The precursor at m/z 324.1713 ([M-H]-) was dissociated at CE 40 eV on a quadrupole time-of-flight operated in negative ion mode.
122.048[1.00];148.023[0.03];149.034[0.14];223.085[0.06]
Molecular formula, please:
C19H23N3O2
Molecular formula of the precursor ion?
C19H22N3O2-
Annotate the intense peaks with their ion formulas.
149.034 C7H5N2O2-; 122.048 C6H6N2O-
Top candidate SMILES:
C1C(c2ccccc2)CC(C)N1C(=O)Nc1ccc(OC)nc1C
